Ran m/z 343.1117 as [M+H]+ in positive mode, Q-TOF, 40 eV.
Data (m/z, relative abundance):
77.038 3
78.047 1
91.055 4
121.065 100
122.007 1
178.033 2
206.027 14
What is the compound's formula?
C18H18N2O3S
Resolved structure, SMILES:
S1c2ccc(C(=O)NCc3ccc(OC)cc3)cc2NC(=O)C1C
